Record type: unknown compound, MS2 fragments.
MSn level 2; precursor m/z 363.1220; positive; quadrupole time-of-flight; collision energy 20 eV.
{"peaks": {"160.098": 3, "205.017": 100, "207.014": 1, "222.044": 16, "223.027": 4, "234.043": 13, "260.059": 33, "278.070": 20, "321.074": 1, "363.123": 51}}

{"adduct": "[M+H]+", "formula": "C17H19ClN4O3", "smiles": "CC(C)NC(=O)OC1CN(C(=O)c2ccn(-c3ccccc3Cl)n2)C1"}
